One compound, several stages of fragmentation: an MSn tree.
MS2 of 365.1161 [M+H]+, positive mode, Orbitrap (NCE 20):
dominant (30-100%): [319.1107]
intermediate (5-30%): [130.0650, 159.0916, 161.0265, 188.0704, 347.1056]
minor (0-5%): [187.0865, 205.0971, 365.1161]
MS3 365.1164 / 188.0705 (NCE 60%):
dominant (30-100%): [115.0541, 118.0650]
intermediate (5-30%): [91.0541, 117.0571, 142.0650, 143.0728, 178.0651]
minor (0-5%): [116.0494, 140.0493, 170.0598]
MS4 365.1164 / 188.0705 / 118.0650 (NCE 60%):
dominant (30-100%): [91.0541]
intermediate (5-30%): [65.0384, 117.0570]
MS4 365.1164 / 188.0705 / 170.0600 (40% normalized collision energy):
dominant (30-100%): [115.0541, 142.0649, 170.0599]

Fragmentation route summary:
C17H21N2O5S+, minus C6H11NO3S gives C11H10NO2+, minus C3H2O2 gives C8H8N+
C17H21N2O5S+, minus C6H11NO3S gives C11H10NO2+, minus H2O gives C11H8NO+
Which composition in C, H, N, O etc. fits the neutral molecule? C17H20N2O5S. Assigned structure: c1cccc2[nH]cc(CC(NC(=O)CC3CCS(=O)(=O)C3)C(=O)O)c12.
